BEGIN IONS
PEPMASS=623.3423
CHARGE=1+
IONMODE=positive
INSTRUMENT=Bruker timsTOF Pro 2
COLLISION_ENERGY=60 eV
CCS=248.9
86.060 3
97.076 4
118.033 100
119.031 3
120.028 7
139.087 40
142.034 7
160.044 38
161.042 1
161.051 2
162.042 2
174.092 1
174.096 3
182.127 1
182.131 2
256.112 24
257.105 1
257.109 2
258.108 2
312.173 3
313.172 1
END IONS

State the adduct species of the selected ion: [2M+H]+
From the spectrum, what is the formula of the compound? C15H25N3O2S
Translate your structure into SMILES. Cc1n[nH]c(C)c1C1COCCN1C(=O)CSC(C)(C)C
